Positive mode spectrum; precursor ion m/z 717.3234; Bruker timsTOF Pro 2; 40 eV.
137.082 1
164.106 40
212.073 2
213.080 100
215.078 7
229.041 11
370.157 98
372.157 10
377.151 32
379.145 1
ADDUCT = [2M+Na]+
NEUTRAL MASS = 347.1667
FORMULA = C18H25N3O2S
GROUPS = amide, benzene ring, pyrazole
SMILES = CCC(C)(C)NC(=O)C(C)S(=O)Cc1ccc(-n2cccn2)cc1
